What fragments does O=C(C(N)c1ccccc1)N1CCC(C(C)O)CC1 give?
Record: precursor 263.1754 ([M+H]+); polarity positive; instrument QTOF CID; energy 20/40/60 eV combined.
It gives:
m/z 263.176, Int. 5 <C15H23N2O2+> | m/z 246.149, Int. 4 <C15H20NO2+> | m/z 218.154, Int. 100 <C14H20NO+> | m/z 130.123, Int. 7 <C7H16NO+> | m/z 128.107, Int. 6 <C7H14NO+> | m/z 118.066, Int. 2 <C8H8N+> | m/z 110.097, Int. 5 <C7H12N+> | m/z 106.066, Int. 24 <C7H8N+> | m/z 91.055, Int. 23 <C7H7+> | m/z 79.055, Int. 7 <C6H7+> | m/z 77.039, Int. 3 <C6H5+>
CCS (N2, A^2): 161.6
